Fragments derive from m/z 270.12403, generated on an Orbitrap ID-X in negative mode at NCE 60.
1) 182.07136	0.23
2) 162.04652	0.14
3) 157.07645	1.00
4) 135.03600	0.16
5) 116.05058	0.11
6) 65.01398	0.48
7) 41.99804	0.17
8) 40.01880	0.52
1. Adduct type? [M-H]-
2. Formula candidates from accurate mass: C7H21N5O4S (-0.4 ppm), C12H21ClF3N (-0.6 ppm), C15H17N3O2 (-2.8 ppm), C7H19ClFN7O (-3.9 ppm), C8H22FN5S2 (+4.6 ppm); 8 CHNOPSFCl formulas within 5 ppm
3. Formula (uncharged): C15H17N3O2
4. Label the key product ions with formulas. 157.07645 C10H9N2-; 65.01398 C3HN2-; 40.01880 C2H2N-
5. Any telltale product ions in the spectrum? 41.99804 = cyanate
6. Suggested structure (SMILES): C1CC1(CO)NC(=O)c1cc(-c2ccc(C)cc2)n[nH]1
